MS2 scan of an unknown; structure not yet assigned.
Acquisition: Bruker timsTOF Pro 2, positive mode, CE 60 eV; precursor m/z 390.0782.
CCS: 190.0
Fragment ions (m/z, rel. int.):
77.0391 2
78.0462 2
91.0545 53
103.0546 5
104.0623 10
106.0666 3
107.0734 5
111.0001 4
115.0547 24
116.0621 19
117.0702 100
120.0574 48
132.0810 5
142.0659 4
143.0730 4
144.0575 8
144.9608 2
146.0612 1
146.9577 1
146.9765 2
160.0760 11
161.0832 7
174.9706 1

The [M+H]+ assignment implies a neutral mass of 390.0782 - 1.0073 = 389.0709 Da.
There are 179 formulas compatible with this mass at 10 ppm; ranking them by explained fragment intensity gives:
C10H15F3N5O6P -0.7 ppm, 99%
C14H14ClF2N5O4 +1.8 ppm, 99%
C13H14F2N5O5P +2.2 ppm, 99%
C19H17Cl2N3O2 +2.9 ppm, 96%
Coverage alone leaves C19H17Cl2N3O2 and C10H15F3N5O6P tied. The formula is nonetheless C19H17Cl2N3O2 (+2.9 ppm, RDBE 12).
Interpretation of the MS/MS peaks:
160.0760 C10H10NO+, loss of C9H8Cl2N2O
132.0810 C9H10N+, loss of C10H8Cl2N2O2
107.0734 C7H9N+, loss of C12H9Cl2N2O2
104.0623 C8H8+, loss of C11H10Cl2N3O2
91.0545 C7H7+, loss of C12H11Cl2N3O2; benzyl/tropylium
Fragment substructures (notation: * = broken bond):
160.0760 *CC(=O)NCc1ccc(C*)cc1
107.0734 *NCc1ccc(*)cc1
104.0623 *Cc1ccc(C*)cc1
With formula C19H17Cl2N3O2, the structure that explains the spectrum is O=C(COc1ccc(Cl)cc1Cl)NCc1ccc(Cn2cccn2)cc1.
